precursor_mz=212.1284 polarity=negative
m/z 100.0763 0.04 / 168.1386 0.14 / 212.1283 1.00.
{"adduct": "[M-H]-", "formula": "C11H19NO3", "fragments": "168.1386 C10H18NO-, 100.0763 C5H10NO-", "groups": "carboxylic acid; amide; piperidine", "name": "1-(2,2-dimethylpropanoyl)piperidine-4-carboxylic acid", "smiles": "CC(C)(C)C(=O)N1CCC(C(=O)O)CC1", "instrument": "Orbitrap ID-X", "collision_energy": "NCE 20%"}
